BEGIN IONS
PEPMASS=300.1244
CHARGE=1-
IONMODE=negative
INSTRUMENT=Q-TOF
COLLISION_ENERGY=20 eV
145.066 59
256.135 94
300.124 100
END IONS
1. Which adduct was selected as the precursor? [M-H]-
2. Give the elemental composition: C17H19NO4
3. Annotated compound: 1-(5-ethyl-1-benzofuran-3-carbonyl)piperidine-3-carboxylic acid
4. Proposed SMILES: CCc1ccc2occ(C(=O)N3CCCC(C(=O)O)C3)c2c1
